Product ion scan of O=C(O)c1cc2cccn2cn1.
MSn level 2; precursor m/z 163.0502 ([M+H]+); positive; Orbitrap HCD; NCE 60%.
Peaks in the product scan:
strong (>30%): 63.023 90.034 117.044 [C7H5N2+]
medium (5-30%): 80.049 81.033 108.044 135.055 [C7H7N2O+]
weak (<5%): 64.018 65.038 107.060
